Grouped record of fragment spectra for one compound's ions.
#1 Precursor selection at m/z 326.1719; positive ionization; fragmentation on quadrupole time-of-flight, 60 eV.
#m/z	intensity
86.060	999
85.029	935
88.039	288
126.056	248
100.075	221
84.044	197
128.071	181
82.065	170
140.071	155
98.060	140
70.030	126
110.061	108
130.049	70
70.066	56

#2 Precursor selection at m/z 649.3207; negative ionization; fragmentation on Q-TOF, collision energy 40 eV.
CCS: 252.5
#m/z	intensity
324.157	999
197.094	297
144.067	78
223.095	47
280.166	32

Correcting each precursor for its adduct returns 325.1646 from 326.1719 as [M+H]+; 325.1640 from 649.3207 as [2M-H]-.
Question: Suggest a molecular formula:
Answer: C15H23N3O5
Question: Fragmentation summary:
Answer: from the [M+H]+ precursor, 126.056 C6H8NO2+, 100.075 C5H10NO+, 88.039 C3H6NO2+, 86.060 C4H8NO+, 85.029 C4H5O2+
Question: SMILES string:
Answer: CC(C)(C)c1noc(CCC(=O)N2CCOC(CC(=O)O)C2)n1
